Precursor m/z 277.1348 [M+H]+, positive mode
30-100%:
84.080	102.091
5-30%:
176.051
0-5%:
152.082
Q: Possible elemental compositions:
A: C6H19F2N6O2P (0.0 ppm), C15H17FN2O2 (+0.4 ppm), C7H19ClF2N6O (-0.6 ppm), C16H21O2P (-1.4 ppm), C10H20F4N2S (-2.9 ppm); 11 CHNOPSFCl formulas within 5 ppm
Q: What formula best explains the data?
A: C15H17FN2O2
Q: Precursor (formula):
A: C15H18FN2O2+
Q: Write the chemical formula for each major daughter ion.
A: 176.051 C10H7FNO+, 102.091 C5H12NO+, 84.080 C5H10N+
Q: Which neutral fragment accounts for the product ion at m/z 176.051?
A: C5H11NO
Q: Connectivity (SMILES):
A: Cc1cc(F)cc2[nH]c(C(=O)NC3(CCO)CC3)cc12
Q: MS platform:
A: Orbitrap ID-X
Q: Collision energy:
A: NCE 20
